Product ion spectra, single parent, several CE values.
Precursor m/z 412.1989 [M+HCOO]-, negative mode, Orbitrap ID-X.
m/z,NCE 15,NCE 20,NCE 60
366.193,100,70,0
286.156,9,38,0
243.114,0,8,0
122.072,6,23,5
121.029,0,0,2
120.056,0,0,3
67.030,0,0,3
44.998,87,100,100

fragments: 366.193 C20H24N5O2-; 286.156 C16H20N3O2-; 122.072 C6H8N3-
formula: C20H25N5O2
smiles: O=C(NCc1ccc(C(=O)N2CCCCC2)cc1)N1CCn2cncc2C1
